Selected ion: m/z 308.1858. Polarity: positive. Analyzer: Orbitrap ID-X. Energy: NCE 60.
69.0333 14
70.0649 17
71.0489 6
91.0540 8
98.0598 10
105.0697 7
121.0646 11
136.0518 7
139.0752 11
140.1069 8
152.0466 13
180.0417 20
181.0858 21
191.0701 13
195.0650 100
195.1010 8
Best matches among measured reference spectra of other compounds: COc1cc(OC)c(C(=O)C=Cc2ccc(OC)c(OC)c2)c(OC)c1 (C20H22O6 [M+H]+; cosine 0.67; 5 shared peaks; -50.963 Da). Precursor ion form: [M+H]+. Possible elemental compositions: C17H25NO4 (+0.5 ppm), C15H27F2NOS (+1.2 ppm), C14H26FNO5 (-3.2 ppm), C18H21N5 (-3.8 ppm); 9 CHNOPSFCl formulas within 5 ppm. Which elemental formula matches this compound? C17H25NO4. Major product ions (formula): 195.0650 C10H11O4+; 181.0858 C10H13O3+; 180.0417 C9H8O4+; 70.0649 C4H8N+; 69.0333 C4H5O+. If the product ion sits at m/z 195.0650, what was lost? C7H15N. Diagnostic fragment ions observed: 70.0649 = pyrrolinium (proline/pyrrolidine immonium). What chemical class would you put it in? Organooxygen compounds / Carbonyl compounds. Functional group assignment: ketone; methoxy; tertiary amine; benzene ring; pyrrolidine. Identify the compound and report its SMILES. COc1cc(OC)c(C(=O)CCCN2CCCC2)c(OC)c1. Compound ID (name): Buflomedil.
